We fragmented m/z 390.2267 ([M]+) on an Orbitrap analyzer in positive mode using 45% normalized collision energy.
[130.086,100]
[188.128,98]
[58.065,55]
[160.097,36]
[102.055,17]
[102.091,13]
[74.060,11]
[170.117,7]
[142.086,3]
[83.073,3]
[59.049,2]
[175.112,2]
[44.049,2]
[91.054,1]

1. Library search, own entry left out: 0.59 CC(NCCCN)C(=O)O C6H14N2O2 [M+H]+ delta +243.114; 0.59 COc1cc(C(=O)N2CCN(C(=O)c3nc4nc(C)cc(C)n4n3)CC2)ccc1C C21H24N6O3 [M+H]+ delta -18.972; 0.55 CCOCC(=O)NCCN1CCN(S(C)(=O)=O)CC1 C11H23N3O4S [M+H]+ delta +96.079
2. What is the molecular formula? C22H32NO5+
3. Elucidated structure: CCOC(=O)C[N+]1(C)CCC(OC(=O)C(O)(c2ccccc2)C2CCCC2)C1
4. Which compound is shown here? Sofpironium
